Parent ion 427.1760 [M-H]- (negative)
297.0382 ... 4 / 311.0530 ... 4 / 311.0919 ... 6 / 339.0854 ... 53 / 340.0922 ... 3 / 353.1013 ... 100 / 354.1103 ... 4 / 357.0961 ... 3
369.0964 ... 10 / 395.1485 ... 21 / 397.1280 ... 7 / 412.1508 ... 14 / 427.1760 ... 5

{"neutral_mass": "428.1835", "candidate_formulas": "C24H28O7 (-0.5 ppm), C11H26F5N8O2P (-0.9 ppm), C12H28F4N6O4S (+0.9 ppm), C21H28F3N2O2P (-1.8 ppm), C14H29FN6O6S (-4.8 ppm); 76 CHNOPSFCl formulas within 5 ppm", "formula": "C24H28O7", "precursor_ion": "C24H27O7-", "fragments": "412.1508 C23H24O7-; 397.1280 C22H21O7-; 395.1485 C23H23O6-; 354.1103 C20H18O6-; 353.1013 C20H17O6-; 339.0854 C19H15O6-; 311.0919 C18H15O5-; 297.0382 C16H9O6-", "neutral_losses": "CH3 (a methyl radical) to 412.1508; CH4O (methanol) to 395.1485", "class": "1-benzopyrans", "np_class": "Shikimates and Phenylpropanoids > Xanthones", "name": "Garcinone d", "smiles": "c1c(O)c(OC)c(CCC(C)(C)O)c2c(=O)c3c(O)c(CC=C(C)C)c(O)cc3oc12", "instrument": "Orbitrap ID-X", "collision_energy": "NCE 45%"}
